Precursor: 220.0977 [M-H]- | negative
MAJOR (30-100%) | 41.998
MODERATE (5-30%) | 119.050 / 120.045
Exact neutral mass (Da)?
221.1052
Write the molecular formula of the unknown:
C12H15NO3
Determine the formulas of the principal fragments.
41.998 CNO-
Loss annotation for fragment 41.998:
C11H14O2
Which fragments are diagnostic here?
41.998 = cyanate
Please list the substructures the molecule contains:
carboxylic acid, amide, benzene ring
Resolved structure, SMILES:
CC(C)(C)NC(=O)c1ccccc1C(=O)O
Proper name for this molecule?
2-(tert-butylcarbamoyl)benzoic acid
Which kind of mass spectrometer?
Orbitrap ID-X
Which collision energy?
NCE 60
